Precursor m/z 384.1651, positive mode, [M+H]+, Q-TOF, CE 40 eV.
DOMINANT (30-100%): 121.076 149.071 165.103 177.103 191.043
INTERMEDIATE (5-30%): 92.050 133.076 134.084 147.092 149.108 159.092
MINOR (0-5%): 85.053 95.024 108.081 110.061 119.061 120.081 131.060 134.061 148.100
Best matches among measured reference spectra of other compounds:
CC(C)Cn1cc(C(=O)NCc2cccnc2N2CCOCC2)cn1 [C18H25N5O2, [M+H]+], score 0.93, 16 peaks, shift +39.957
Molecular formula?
C17H20F3N5O2
Fragment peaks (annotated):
191.043 C7H6F3N2O+, 177.103 C10H13N2O+, 165.103 C9H13N2O+
Suggested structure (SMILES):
O=C(NCc1cccnc1N1CCOCC1)c1cnn(CCC(F)(F)F)c1
Compound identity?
N-{[2-(morpholin-4-yl)pyridin-3-yl]methyl}-1-(3,3,3-trifluoropropyl)-1H-pyrazole-4-carboxamide
